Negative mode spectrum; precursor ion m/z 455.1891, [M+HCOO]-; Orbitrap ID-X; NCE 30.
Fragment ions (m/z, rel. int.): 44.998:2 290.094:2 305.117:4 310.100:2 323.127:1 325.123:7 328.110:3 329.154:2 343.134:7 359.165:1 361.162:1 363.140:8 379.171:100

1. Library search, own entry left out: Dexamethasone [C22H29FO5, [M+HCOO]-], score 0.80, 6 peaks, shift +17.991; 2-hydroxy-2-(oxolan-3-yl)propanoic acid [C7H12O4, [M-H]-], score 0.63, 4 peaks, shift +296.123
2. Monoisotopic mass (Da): 410.1905
3. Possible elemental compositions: C14H30ClF3N4O4 (+0.3 ppm), C22H28F2O5 (+1.0 ppm), C25H28ClFN2 (-3.9 ppm); 55 CHNOPSFCl formulas within 5 ppm
4. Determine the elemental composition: C22H28F2O5
5. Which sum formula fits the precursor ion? C23H29F2O7-
6. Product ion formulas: 379.171 C21H25F2O4-
7. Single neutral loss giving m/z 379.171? C2H4O3
8. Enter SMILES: CC1CC2C3CC(F)C4=CC(=O)C=CC4(C)C3(F)C(O)CC2(C)C1(O)C(=O)CO
